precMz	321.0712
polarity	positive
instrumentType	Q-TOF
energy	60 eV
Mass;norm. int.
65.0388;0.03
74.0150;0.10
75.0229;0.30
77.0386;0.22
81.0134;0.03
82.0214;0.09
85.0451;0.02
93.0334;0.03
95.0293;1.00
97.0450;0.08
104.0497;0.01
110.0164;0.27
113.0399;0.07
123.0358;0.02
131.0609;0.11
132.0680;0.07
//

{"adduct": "[M+H]+", "formula": "C15H13FN2O3S", "fragments": "131.0609 C8H7N2+; 110.0164 C6H3FO+; 95.0293 C6H4F+; 77.0386 C6H5+; 75.0229 C6H3+", "diagnostic_ions": "77.0386 = phenyl", "smiles": "COc1cc(F)ccc1S(=O)(=O)n1c(C)nc2ccccc21"}
